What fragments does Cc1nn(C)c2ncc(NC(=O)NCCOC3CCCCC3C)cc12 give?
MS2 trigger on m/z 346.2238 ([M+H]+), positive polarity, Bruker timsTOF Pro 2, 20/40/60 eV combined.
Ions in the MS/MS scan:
119.025  11%; 121.040  3%; 148.052  9%; 163.098  4% (C8H11N4+); 174.054  6%; 189.078  100% (C9H9N4O+); 232.119  4% (C11H14N5O+); 250.130  33% (C11H16N5O2+); 346.224  28% (C18H28N5O2+)
